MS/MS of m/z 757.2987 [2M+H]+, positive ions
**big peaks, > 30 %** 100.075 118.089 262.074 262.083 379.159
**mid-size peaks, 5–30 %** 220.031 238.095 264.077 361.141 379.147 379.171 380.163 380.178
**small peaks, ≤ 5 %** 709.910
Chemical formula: C18H23ClN4O3. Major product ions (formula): 262.074 C13H13ClN3O+, 100.075 C5H10NO+. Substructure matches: alcohol, urea, benzene ring, pyrrolidine, pyrazole, aryl chloride. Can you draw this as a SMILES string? CC(C)c1c(NC(=O)N2CC(O)CC2CO)cnn1-c1ccccc1Cl. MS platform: Bruker timsTOF Pro 2. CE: 60 eV. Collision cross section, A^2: 270.2.
